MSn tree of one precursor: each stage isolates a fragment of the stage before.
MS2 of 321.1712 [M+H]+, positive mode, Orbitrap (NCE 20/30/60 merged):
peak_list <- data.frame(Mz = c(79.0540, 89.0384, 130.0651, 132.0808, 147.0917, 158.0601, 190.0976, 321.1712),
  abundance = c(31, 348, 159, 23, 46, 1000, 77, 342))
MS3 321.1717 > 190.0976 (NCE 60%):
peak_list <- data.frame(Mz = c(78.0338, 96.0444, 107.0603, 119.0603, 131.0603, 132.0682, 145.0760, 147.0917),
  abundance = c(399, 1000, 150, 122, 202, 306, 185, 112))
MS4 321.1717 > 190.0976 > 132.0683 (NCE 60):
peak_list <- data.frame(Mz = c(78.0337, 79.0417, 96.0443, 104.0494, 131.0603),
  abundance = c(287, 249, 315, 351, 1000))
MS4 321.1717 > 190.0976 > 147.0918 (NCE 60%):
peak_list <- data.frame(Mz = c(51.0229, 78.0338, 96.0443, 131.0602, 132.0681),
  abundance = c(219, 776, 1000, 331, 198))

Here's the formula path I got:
C19H21N4O+ -(C9H9N)-> C10H12N3O+ -(C2H4NO)-> C8H8N2+
C19H21N4O+ -(C9H9N)-> C10H12N3O+ -(CHNO)-> C9H11N2+
1. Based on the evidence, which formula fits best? C19H20N4O
2. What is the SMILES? Cn1c(C(=O)NC2CCN(c3ccccn3)C2)cc2ccccc21
